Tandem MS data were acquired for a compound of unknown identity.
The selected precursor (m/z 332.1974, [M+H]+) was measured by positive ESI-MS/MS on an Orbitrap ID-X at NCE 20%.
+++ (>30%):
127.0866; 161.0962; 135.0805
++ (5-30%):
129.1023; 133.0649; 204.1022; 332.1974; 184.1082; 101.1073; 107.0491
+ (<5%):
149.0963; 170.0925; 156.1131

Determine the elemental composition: C18H25N3O3. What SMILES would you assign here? CCOc1ccc(C2CC2NC(=O)N2CC(=O)N(C)C(C)C2)cc1.
